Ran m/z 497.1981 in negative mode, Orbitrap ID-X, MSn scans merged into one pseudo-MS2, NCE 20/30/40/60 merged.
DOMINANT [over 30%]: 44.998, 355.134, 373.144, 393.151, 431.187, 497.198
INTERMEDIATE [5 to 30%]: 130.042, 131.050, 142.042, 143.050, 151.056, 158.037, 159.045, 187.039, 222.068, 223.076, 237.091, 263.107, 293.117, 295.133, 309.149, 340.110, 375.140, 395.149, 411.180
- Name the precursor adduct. [M+HCOO]-
- Possible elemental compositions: C21H35Cl2FN2O3 (-2.2 ppm), C24H30F2O6 (-2.5 ppm), C19H33F5O4S (-4.6 ppm); 99 CHNOPSFCl formulas within 5 ppm
- Based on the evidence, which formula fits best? C24H30F2O6
- Interpreted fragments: 431.187 C24H28FO6-, 395.149 C23H23O6-, 159.045 C10H7O2-, 131.050 C9H7O-, 130.042 C9H6O-
- Degree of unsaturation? 9
- Which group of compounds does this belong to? Steroids and steroid derivatives / Hydroxysteroids
- Identify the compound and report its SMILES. CC1(C)OC2CC3C4CC(F)C5=CC(=O)C=CC5(C)C4(F)C(O)CC3(C)C2(C(=O)CO)O1
- Known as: Fluocinolone acetonide
